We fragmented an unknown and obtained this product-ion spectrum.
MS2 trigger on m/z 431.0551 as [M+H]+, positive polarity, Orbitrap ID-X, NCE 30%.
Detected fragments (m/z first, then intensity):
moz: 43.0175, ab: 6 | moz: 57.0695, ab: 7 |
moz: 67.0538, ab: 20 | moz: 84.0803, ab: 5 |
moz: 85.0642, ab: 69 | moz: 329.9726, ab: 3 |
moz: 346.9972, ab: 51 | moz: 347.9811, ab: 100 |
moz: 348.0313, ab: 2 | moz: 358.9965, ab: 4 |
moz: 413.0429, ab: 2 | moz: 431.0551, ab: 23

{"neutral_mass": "430.0478", "precursor_ion": "C17H15ClF3N4O2S+", "fragments": "346.9972 C12H7ClF3N4OS+; 85.0642 C5H9O+; 67.0538 C5H7+; 57.0695 C4H9+; 43.0175 C2H3O+", "diagnostic_ions": "57.0695 = butyl cation", "formula": "C17H14ClF3N4O2S", "rdbe": "11", "groups": "amide, thiophene, pyrazole, pyrimidine, trifluoromethyl, aryl chloride", "smiles": "O=C(NCC1CCCO1)c1nn2c(C(F)(F)F)cc(-c3cccs3)nc2c1Cl"}
